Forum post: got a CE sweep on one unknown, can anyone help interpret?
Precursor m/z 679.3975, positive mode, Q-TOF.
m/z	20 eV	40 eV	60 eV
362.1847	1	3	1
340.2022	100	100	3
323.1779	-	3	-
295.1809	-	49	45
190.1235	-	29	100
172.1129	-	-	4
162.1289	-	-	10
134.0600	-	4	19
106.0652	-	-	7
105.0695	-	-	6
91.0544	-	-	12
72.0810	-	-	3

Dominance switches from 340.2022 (C20H26N3O2+) to 190.1235 (C12H16NO+) across the collision energy range.
ADDUCT: [2M+H]+
FRAGMENTS: 340.2022 C20H26N3O2+, 295.1809 C19H23N2O+, 190.1235 C12H16NO+, 134.0600 C8H8NO+, 91.0544 C7H7+
FORMULA: C20H25N3O2
SMILES: CCC(C)NC(=O)c1ccc(CNC(C(N)=O)c2ccccc2)cc1
